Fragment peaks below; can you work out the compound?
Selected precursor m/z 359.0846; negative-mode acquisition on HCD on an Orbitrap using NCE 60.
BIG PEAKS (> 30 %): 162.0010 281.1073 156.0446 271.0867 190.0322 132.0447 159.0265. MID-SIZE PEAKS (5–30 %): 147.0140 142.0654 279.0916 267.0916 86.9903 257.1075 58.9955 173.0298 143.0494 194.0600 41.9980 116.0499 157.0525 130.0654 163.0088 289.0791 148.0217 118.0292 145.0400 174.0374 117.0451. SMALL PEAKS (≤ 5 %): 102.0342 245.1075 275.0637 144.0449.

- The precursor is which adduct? [M-H]-
- Determine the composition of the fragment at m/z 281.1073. C20H13N2-
- If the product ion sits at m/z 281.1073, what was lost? CH2O2S
- What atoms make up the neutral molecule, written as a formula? C21H16N2O2S
- Degree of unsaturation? 15
- Which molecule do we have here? 5'-methyl-3'-(2-naphthyl)-1,3-dihydrospiro(2H-indole-3,2'-[1,3]-thiazolidine)-2,4'-dione
- Elucidated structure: CC1SC2(C(=O)Nc3ccccc32)N(c2ccc3ccccc3c2)C1=O
